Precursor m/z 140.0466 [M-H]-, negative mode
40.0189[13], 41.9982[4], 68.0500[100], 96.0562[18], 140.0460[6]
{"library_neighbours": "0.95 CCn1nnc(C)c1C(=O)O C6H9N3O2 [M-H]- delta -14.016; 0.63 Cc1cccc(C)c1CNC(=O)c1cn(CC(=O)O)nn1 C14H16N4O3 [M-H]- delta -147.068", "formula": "C5H7N3O2", "fragments": "96.0562 C4H6N3-", "smiles": "CCn1nncc1C(=O)O", "name": "1-ETHYL-1H-1,2,3-TRIAZOLE-5-CARBOXYLIC ACID", "instrument": "Orbitrap ID-X, MSn scans merged into one pseudo-MS2", "collision_energy": "merged NCE 15/20/40/60"}
